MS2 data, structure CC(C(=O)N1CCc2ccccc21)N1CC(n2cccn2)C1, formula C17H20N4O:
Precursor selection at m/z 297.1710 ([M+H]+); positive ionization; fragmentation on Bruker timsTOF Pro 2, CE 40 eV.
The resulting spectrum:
"80.0494","3" C5H6N+ / "82.0652","100" C5H8N+ / "107.0606","11" C6H7N2+ / "117.0575","3" C8H7N+ / "132.0815","25" C9H10N+ / "146.0968","7" C10H12N+ / "150.1031","21" C8H12N3+ / "158.0973","5" C11H12N+
